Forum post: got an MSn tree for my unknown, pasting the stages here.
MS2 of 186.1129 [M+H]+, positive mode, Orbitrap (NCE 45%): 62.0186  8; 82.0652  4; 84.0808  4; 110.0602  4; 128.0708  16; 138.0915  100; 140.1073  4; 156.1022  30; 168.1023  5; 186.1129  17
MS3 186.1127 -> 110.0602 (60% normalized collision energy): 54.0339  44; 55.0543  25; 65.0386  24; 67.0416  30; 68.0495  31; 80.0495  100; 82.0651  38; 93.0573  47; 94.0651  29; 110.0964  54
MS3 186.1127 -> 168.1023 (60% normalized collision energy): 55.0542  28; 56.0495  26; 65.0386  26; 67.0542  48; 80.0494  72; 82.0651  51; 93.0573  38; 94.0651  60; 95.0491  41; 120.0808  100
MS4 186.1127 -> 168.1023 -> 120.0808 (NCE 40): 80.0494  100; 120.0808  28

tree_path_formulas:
C9H16NO3+ -(C3H8O2)-> C6H8NO+
C9H16NO3+ -(H2O)-> C9H14NO2+ -(CH4O2)-> C8H10N+
{"formula": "C9H15NO3", "name": "prima-1", "smiles": "O=C1C2CCN(CC2)C1(CO)CO"}
